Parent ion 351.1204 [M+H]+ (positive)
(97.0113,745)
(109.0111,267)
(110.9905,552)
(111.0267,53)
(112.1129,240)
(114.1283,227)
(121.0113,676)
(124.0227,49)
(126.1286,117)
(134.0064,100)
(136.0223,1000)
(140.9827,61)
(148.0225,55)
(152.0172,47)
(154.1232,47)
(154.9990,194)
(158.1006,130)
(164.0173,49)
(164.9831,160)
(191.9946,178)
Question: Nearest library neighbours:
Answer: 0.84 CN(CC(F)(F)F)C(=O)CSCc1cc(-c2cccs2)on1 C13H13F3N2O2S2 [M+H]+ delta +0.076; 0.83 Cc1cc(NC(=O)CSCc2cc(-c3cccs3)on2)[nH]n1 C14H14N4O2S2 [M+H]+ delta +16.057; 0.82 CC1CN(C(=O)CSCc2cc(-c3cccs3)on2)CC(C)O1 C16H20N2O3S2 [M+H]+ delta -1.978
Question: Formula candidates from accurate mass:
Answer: C14H20F6OS (-2.2 ppm), C17H22N2O2S2 (+2.4 ppm), C14H26ClF3S2 (+4.2 ppm); 101 CHNOPSFCl formulas within 10 ppm
Question: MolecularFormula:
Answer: C17H22N2O2S2
Question: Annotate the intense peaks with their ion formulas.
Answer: 191.9946 C9H6NS2+, 136.0223 C7H6NS+, 114.1283 C7H16N+, 112.1129 C7H14N+, 110.9905 C5H3OS+
Question: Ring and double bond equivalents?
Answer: 8
Question: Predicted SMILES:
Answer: CC1CCCN(C(=O)CSCc2cc(-c3cccs3)on2)CC1
Question: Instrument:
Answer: Bruker timsTOF Pro 2
Question: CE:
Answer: 60 eV
Question: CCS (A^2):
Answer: 183.6
